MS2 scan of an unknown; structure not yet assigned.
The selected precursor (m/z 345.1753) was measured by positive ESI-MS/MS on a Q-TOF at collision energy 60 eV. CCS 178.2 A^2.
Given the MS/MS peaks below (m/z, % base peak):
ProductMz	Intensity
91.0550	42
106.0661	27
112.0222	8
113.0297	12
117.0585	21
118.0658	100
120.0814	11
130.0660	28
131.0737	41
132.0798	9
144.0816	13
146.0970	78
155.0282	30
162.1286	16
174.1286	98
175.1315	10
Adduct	[M+H]+
Formula	C18H24N4OS
Smiles	C(NC(=O)NCc1scnc1C)c1ccccc1N1CCCCC1
